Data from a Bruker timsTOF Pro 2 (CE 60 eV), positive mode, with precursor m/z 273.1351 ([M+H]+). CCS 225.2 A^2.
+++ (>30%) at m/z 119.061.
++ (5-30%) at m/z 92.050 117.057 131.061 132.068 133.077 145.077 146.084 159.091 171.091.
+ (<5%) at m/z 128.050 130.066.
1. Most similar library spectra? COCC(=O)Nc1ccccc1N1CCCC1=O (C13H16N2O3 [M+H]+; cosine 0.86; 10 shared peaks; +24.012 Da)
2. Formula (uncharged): C14H16N4O2
3. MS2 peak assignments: 146.084 C9H10N2+; 145.077 C9H9N2+; 133.077 C8H9N2+; 132.068 C8H8N2+; 131.061 C8H7N2+; 119.061 C7H7N2+; 117.057 C8H7N+; 92.050 C6H6N+
4. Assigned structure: Cc1noc(CNc2ccccc2N2CCCC2=O)n1
